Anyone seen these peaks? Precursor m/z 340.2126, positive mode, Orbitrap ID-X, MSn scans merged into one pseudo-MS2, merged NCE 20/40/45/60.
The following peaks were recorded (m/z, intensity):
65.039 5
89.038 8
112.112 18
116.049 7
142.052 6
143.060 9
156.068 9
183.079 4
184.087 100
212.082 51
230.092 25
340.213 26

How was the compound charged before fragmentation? [M+H]+
Identify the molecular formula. C19H25N5O
Proposed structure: Cc1ccc(Nc2cccc(C(=O)NCC3(C)CCNCC3)c2)nn1
